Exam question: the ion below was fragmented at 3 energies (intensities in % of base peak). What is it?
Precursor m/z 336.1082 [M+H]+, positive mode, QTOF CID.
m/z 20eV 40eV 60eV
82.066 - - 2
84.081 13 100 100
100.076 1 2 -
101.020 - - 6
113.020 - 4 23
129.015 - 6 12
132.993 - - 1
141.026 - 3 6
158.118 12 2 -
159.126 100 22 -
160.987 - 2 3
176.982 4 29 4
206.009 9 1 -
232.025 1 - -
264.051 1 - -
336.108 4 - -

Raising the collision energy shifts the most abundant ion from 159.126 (C8H17NO2+) to 84.081 (C5H10N+).
Deduce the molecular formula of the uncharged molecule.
C14H19F2NO4S
Inferred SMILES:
COCC1CN(S(=O)(=O)c2c(F)cccc2F)CC(C)(C)O1
